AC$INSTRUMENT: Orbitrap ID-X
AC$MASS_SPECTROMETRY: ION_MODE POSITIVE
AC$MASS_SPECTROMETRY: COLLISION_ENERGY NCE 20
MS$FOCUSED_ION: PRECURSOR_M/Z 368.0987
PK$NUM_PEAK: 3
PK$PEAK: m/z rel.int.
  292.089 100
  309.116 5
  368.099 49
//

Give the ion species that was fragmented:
[M+H]+
Formula:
C18H14FN5OS
Elemental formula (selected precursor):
C18H15FN5OS+
Note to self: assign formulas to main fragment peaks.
309.116 C17H14FN4O+; 292.089 C17H11FN3O+
Is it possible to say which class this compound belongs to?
Benzenoids > Benzene and substituted derivatives > Anilides
What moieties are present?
amide; nitrile; thioether; benzene ring; pyridine; aryl fluoride
What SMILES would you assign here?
CC1(c2cc(NC(=O)c3ccc(C#N)cn3)ccc2F)C=CSC(N)=N1
Compound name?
Atabecestat
